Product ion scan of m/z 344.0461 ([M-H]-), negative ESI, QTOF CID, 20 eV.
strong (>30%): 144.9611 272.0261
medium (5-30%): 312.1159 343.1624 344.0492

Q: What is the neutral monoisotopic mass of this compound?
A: 345.0535
Q: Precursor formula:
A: C15H16Cl2NO4-
Q: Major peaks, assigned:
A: 272.0261 C12H12Cl2NO2-; 144.9611 C6H3Cl2-
Q: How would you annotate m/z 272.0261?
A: C12H12Cl2NO2-
Q: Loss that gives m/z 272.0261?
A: C3H4O2
Q: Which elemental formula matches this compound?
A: C15H17Cl2NO4
Q: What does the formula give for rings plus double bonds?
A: 7
Q: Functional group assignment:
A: carboxylic acid, amide, benzene ring, aryl chloride
Q: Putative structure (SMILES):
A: O=C(O)CCN(C(=O)c1cc(Cl)ccc1Cl)C1CCOCC1
